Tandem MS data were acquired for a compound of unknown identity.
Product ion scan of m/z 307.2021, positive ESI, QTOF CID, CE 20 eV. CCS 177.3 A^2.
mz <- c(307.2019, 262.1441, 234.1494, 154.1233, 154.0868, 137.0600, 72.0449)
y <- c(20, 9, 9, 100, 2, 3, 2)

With [M+H]+ as the ion type, we get M = 307.2021 - 1.0073 = 306.1948.
Filtering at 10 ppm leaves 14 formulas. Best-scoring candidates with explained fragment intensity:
C17H26N2O3 +1.6 ppm, 20%
C15H28F2N2S +2.3 ppm, 7%
C12H27ClN6O +4.4 ppm, 9%
C11H27N6O2P +4.9 ppm, 10%
C10H23FN8O2 +6.6 ppm, 10%
Selected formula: C17H26N2O3 (error +1.6 ppm, RDBE 6).
Fragments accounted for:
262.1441 C15H20NO3+, loss of dimethylamine or ethylamine (C2H7N)
234.1494 C14H20NO2+, loss of C3H7NO
154.1233 C9H16NO+, loss of C8H11NO2
137.0600 C8H9O2+, loss of C9H18N2O
Top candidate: N-[3-(dimethylcarbamoyl)cyclohexyl]-3-(propan-2-yl)furan-2-carboxamide, C17H26N2O3, SMILES CC(C)c1ccoc1C(=O)NC1CCCC(C(=O)N(C)C)C1
Isomers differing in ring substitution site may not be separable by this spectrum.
